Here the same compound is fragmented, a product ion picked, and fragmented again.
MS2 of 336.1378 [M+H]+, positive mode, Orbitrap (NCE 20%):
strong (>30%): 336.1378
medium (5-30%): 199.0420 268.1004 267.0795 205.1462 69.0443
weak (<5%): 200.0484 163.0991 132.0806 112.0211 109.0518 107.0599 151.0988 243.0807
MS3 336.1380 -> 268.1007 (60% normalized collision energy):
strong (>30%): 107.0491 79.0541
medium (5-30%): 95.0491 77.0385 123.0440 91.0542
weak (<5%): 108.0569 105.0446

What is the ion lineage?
C16H22N3O3S+ -(C3H4N2)-> C13H18NO3S+
Formula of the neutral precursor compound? C16H21N3O3S. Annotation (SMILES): CCOc1ccc(S(=O)(=O)N2CCCC2c2ncc[nH]2)c(C)c1.
